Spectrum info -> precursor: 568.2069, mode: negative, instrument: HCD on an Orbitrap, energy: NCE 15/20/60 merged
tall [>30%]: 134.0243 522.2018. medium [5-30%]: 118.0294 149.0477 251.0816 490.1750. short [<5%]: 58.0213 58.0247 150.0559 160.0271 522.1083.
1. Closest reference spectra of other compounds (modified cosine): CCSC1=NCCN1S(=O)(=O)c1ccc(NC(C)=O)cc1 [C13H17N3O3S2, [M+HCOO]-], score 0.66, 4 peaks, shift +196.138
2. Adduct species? [M+HCOO]-
3. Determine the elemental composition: C31H29N3O5
4. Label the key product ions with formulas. 522.2018 C31H28N3O5-, 490.1750 C30H24N3O4-, 251.0816 C15H11N2O2-, 149.0477 C8H7NO2-, 134.0243 C7H4NO2-
5. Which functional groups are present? amide, lactam, phenol, methoxy, aniline nitrogen, benzene ring
6. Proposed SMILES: c1cc(OCc2cc(C3Nc4cccc(O)c4C(=O)N3Cc3ccccc3)ccc2OC)ccc1NC(C)=O
